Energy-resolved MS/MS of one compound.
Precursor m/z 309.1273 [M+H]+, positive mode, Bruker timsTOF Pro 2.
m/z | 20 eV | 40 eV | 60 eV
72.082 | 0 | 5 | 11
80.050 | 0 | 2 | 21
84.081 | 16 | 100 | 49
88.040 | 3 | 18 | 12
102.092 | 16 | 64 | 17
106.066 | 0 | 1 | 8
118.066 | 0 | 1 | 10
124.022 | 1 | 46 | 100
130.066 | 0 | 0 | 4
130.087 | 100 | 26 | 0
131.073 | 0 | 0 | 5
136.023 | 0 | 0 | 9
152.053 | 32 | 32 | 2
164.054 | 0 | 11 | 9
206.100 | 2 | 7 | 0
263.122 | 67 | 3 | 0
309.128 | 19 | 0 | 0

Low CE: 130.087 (C6H12NO2+) most intense. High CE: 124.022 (C6H6NS+) most intense.
{"formula": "C15H20N2O3S", "name": "2-{[2-(3,4-dihydro-2H-1,4-benzothiazin-4-yl)-2-oxoethyl]amino}pentanoic acid", "smiles": "CCCC(NCC(=O)N1CCSc2ccccc21)C(=O)O"}
